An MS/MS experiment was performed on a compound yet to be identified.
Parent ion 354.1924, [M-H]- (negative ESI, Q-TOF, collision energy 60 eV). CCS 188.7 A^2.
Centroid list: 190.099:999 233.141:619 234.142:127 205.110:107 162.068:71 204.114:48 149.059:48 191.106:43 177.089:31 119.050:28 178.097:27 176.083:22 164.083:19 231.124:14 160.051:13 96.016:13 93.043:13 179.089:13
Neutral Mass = 355.2008
Precursor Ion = C19H24N5O2-
Fragments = 233.141 C12H17N4O-; 205.110 C10H13N4O-; 204.114 C11H14N3O-; 190.099 C10H12N3O-; 162.068 C8H8N3O-
Formula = C19H25N5O2
Rdbe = 10
Groups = amide, pyrrolidine, pyrimidine
Smiles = Cc1cc(C)c(C(=O)N2CCC(c3cc(O)nc(N4CCCC4)n3)C2)[nH]1
